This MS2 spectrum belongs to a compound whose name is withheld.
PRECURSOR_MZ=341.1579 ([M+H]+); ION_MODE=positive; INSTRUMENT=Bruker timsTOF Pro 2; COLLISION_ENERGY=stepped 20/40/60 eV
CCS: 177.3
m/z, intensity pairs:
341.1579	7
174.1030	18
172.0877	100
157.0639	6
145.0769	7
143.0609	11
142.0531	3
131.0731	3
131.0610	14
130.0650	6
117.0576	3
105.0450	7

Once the [M+H]+ adduct is accounted for, M = 341.1579 - 1.0073 = 340.1506 Da.
55 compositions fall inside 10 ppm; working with C16H19F3N4O (-1.4 ppm; RDBE 8).
Diagnostic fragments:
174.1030 C10H12N3+, loss of C6H8F3NO
143.0609 C9H7N2+, loss of C7H13F3N2O
105.0450 C6H5N2+, loss of C10H15F3N2O
Each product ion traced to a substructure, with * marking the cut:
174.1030 *Cc1cn(C)nc1-c1cccnc1
Everything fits 1-{[1-methyl-3-(pyridin-3-yl)-1H-pyrazol-4-yl]methyl}-4-(trifluoromethyl)piperidin-4-ol, C16H19F3N4O, SMILES Cn1cc(CN2CCC(O)(C(F)(F)F)CC2)c(-c2cccnc2)n1.
